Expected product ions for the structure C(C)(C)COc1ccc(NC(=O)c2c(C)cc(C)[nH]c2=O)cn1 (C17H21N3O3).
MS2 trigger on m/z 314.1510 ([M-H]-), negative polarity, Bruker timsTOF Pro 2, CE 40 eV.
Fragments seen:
dominant (>30%) | 108.032 [C5H4N2O-]
intermediate (5-30%) | 122.061 [C7H8NO-] 148.040 [C8H6NO2-] 212.059 [C12H8N2O2-] 239.046 [C13H7N2O3-] 240.053 257.080 [C13H11N3O3-]
minor (<5%) | 314.150 [C17H20N3O3-]
Collision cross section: 185.3
